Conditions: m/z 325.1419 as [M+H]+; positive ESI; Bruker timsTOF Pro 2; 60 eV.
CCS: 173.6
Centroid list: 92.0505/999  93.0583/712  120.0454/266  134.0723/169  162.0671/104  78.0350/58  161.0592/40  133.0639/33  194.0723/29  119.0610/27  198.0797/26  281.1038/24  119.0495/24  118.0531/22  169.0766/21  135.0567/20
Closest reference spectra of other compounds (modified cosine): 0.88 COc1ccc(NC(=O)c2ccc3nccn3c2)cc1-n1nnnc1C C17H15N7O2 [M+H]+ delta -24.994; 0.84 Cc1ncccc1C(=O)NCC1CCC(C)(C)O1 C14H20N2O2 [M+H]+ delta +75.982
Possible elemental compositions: C14H25ClO6 (+2.0 ppm), C13H25O7P (+2.6 ppm), C16H16N6O2 (+3.5 ppm), C18H22F2OS (-4.1 ppm), C13H17F5N4 (-8.4 ppm); 49 CHNOPSFCl formulas within 10 ppm
Assigned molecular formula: C16H16N6O2
Annotate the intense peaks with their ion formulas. 120.0454 C7H6NO+; 93.0583 C6H7N+; 92.0505 C6H6N+; 78.0350 C5H4N+
How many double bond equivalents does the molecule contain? 12
Can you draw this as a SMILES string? COc1ccc(NC(=O)c2ccc(C)nc2)cc1-n1nnnc1C
